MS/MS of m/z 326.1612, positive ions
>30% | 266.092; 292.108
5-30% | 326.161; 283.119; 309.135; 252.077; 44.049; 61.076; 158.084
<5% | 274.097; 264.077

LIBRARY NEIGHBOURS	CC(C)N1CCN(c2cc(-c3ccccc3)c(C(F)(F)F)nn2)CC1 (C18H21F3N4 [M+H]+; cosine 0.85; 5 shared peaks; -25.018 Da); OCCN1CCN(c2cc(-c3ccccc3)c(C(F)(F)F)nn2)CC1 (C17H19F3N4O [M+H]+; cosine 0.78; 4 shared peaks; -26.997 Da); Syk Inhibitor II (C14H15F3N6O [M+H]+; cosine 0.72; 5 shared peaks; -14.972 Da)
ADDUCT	[M+H]+
FORMULA	C17H19N5O2
FRAGMENTS	309.135 C17H17N4O2+; 292.108 C17H14N3O2+; 283.119 C15H15N4O2+; 266.092 C15H12N3O2+; 252.077 C14H10N3O2+
CLASS	Isoquinolines and derivatives / Isoquinoline quinones
NAME	Pixantrone
SMILES	NCCNc1ccc(NCCN)c2c1C(=O)c1ccncc1C2=O
INSTRUMENT	Orbitrap ID-X
COLLISION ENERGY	NCE 20
